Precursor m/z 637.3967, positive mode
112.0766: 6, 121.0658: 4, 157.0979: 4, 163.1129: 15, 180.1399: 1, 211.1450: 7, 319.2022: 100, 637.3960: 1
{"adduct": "[2M+H]+", "formula": "C18H26N2O3", "fragments": "319.2022 C18H27N2O3+, 211.1450 C11H19N2O2+, 163.1129 C11H15O+, 157.0979 C7H13N2O2+, 112.0766 C6H10NO+", "rdbe": "7", "smiles": "C1(C(=O)NCC(C)(C)c2ccc(OC)cc2)CCCCC(=O)N1", "instrument": "Bruker timsTOF Pro 2", "collision_energy": "20/40/60 eV combined", "ccs": "253.9"}
